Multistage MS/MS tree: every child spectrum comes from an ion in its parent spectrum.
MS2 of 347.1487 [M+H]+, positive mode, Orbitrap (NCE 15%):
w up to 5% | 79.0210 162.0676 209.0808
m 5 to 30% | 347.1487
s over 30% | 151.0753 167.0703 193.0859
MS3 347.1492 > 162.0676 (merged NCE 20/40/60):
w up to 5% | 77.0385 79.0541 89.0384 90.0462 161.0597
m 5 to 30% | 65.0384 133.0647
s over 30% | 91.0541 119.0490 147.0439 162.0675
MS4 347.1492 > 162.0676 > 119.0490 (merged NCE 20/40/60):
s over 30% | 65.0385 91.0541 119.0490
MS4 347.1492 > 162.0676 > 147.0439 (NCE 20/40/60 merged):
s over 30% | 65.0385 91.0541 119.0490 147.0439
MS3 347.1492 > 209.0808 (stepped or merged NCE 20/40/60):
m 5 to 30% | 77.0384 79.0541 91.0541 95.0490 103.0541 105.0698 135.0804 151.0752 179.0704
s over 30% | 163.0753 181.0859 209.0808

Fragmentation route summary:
C19H23O6+ -(C9H13O4)-> C10H10O2+ -(C2H3O)-> C8H7O+
C19H23O6+ -(C9H13O4)-> C10H10O2+ -(CH3)-> C9H7O2+
C19H23O6+ -(C8H10O2)-> C11H13O4+
Deduce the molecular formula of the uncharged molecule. C19H22O6. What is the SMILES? COc1cc(OC)c2c(c1)OC(c1ccc(OC)c(OC)c1)C(O)C2. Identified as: Catechin tetramethylether.
